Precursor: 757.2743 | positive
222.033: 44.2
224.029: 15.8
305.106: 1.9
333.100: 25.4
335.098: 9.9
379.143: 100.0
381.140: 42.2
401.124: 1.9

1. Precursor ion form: [2M+H]+
2. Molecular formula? C19H23ClN2O4
3. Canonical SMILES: CCOC(=O)C1CCCN(C(=O)c2ccc(Cl)c(N3CCCC3=O)c2)C1
4. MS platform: Bruker timsTOF Pro 2
5. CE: 20/40/60 eV combined
6. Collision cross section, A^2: 266.3
